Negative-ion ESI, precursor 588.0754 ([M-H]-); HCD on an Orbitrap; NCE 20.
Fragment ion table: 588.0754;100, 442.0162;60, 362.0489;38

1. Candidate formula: C16H25N5O15P2
2. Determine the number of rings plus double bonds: 8
3. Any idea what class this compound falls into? Nucleosides, nucleotides, and analogues > Purine nucleotides
4. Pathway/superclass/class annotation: Carbohydrates / Nucleosides / Purine nucleos(t)ides
5. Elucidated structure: CC1OC(OP(=O)(O)OP(=O)(O)OCC2OC(n3cnc4c(=O)nc(N)[nH]c43)C(O)C2O)C(O)C(O)C1O
6. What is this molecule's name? GDP-L-fucose
7. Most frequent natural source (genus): Homo
